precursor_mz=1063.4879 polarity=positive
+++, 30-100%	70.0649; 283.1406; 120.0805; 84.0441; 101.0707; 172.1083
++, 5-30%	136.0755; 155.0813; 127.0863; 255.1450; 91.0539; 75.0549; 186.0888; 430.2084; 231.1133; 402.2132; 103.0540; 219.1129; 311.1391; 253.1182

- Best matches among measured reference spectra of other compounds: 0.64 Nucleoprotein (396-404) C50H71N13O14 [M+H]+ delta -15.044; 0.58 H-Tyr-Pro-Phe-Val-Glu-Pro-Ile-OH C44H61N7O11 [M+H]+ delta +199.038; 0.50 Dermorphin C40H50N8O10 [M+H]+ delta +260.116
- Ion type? [M+H]+
- Neutral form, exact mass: 1062.4811
- Candidate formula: C54H66N10O13
- Key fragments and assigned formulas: 311.1391 C18H19N2O3+, 136.0755 C8H10NO+, 120.0805 C8H10N+, 91.0539 C7H7+, 70.0649 C4H8N+
- Substructure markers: 136.0755 = tyrosine immonium, 120.0805 = phenylalanine immonium, 91.0539 = benzyl/tropylium, 70.0649 = pyrrolinium (proline/pyrrolidine immonium)
- Note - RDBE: 27
- Substructures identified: carboxylic acid, amide, phenol, alcohol, primary amine, benzene ring, pyrrolidine
- Enter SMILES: c1(CC(NC(=O)C(C)NC(=O)C(Cc2ccccc2)NC(=O)C(CCC(N)=O)NC(=O)CNC(=O)C2CCCN2C(=O)C(Cc2ccccc2)NC(=O)C(N)Cc2ccc(O)cc2)C(=O)NC(CO)C(=O)O)ccccc1
- Compound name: chemerin C-terminal peptide
- Which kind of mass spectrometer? Orbitrap ID-X, MSn scans merged into one pseudo-MS2
- Energy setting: NCE 20/30/40/60 merged
